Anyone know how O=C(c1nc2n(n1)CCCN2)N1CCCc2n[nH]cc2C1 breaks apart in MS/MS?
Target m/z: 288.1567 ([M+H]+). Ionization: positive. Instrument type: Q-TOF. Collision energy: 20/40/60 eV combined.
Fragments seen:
(94.0656 | 6)(C6H8N+) (121.0766 | 33)(C7H9N2+) (123.0307 | 13)(C4H3N4O+) (151.0622 | 76)(C6H7N4O+) (168.0887 | 18)(C6H10N5O+) (169.0816 | 3) (194.1045 | 2)(C8H12N5O+) (270.1475 | 11)(C13H16N7+) (288.1573 | 100)(C13H18N7O+)
